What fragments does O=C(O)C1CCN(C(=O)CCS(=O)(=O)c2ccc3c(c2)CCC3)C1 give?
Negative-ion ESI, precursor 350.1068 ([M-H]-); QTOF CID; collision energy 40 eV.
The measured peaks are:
+++ >30%:
181.033
++ 5-30%:
117.071, 124.077, 168.067
+ <5%:
63.963, 133.065
CCS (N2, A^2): 174.4
